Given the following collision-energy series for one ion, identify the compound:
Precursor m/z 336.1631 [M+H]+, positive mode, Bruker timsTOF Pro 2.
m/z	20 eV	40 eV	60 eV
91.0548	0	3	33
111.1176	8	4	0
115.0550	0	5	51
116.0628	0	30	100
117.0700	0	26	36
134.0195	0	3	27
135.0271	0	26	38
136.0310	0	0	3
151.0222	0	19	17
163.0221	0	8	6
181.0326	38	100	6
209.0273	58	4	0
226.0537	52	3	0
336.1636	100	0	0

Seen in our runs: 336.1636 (C18H26NO3S+) tops the low-energy scan, 116.0628 (C9H8+) tops the high-energy scan.
Fragments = 226.0537 C10H12NO3S+; 209.0273 C10H9O3S+; 181.0326 C9H9O2S+; 151.0222 C8H7OS+; 135.0271 C8H7S+; 134.0195 C8H6S+; 116.0628 C9H8+; 115.0550 C9H7+
Formula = C18H25NO3S
Smiles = CC1CCCC(C)C1NC(=O)C1CCS(=O)(=O)c2ccccc21
Name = N-(2,6-dimethylcyclohexyl)-1,1-dioxo-3,4-dihydro-2H-1lambda6-benzothiopyran-4-carboxamide
